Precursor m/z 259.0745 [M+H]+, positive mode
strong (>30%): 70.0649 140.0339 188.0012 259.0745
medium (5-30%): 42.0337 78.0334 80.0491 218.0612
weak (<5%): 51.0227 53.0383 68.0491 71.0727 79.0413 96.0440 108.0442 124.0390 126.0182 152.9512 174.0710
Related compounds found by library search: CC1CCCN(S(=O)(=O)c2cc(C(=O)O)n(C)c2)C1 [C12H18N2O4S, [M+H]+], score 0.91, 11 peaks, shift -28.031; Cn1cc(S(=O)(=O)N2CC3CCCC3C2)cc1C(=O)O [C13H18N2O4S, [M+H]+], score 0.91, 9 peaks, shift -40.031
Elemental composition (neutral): C10H14N2O4S
Which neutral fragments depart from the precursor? C4H9N (pyrrolidine) to 188.0012
Equivalents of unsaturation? 5
What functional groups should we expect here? carboxylic acid, sulfonamide, pyrrolidine
Propose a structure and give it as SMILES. Cn1cc(S(=O)(=O)N2CCCC2)cc1C(=O)O
MS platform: Orbitrap ID-X
Which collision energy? merged NCE 20/30/60
